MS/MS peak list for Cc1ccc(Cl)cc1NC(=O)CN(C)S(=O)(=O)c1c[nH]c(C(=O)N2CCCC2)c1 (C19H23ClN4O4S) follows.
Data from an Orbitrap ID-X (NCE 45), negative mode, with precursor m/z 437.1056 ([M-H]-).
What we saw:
**large (above 30% of base peak)** 163.0868; 199.0173; 211.0635 [C10H12ClN2O-]; 226.0407
**medium (5-30%)** 155.9753 [C5H2NO3S-]; 162.0790; 178.0738; 227.0487; 366.0307 [C15H13ClN3O4S-]; 437.1053 [C19H22ClN4O4S-]
**small (below 5%)** 66.0342 [C4H4N-]; 137.0713; 140.0267 [C7H7ClN-]; 209.0477; 256.0755 [C10H14N3O3S-]
